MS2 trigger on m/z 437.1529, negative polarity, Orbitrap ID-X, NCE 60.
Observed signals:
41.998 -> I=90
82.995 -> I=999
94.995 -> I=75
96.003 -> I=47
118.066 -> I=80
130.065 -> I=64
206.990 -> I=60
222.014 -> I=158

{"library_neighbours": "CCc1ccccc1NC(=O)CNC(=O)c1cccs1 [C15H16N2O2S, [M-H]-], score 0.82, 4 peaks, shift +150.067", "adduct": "[M-H]-", "candidate_formulas": "C22H28F2N2OS2 (-2.1 ppm), C24H23FN2O5 (+2.5 ppm), C24H26N2O4S (-2.6 ppm), C13H32Cl2N6O4S (+4.3 ppm); 117 CHNOPSFCl formulas within 5 ppm", "formula": "C24H26N2O4S", "fragments": "118.066 C8H8N-; 82.995 C4H3S-; 41.998 CNO-", "diagnostic_ions": "41.998 = cyanate", "smiles": "c1(OC)c(OC)cc(C(=O)NCC(c2cccs2)N2CCc3ccccc32)cc1OC"}
